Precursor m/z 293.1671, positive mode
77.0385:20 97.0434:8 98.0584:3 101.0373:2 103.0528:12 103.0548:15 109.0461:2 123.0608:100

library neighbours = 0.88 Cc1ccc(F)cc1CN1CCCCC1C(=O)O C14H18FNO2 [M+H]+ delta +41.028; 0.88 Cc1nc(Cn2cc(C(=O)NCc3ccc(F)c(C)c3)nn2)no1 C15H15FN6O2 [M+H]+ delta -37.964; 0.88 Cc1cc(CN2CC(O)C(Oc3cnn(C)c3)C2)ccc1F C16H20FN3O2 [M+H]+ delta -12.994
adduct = [M+H]+
candidate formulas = C13H22F2N2O3 (-0.1 ppm), C9H21FN8S (+1.5 ppm), C16H21FN2O2 (+3.8 ppm), C11H19F3N6 (-8.6 ppm); 18 CHNOPSFCl formulas within 10 ppm
formula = C16H21FN2O2
rdbe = 7
smiles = C(C)C(NC(=O)C1CCCC(=O)N1)c1ccc(C)c(F)c1
instrument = Bruker timsTOF Pro 2
collision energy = 60 eV
ccs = 179.7
